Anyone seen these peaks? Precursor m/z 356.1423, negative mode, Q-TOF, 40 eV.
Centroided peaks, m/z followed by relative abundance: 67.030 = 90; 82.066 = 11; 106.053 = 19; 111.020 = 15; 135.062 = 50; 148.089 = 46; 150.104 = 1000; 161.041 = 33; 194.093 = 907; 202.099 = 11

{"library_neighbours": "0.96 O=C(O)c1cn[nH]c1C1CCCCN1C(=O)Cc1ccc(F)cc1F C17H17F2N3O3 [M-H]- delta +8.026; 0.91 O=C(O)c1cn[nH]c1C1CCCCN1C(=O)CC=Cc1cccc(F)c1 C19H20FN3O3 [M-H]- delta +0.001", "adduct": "[M-H]-", "neutral_mass": "357.1489", "formula": "C19H20FN3O3", "groups": "carboxylic acid, amide, benzene ring, piperidine, pyrazole, aryl fluoride", "smiles": "O=C(O)c1cn[nH]c1C1CCCCN1C(=O)CC=Cc1ccc(F)cc1"}
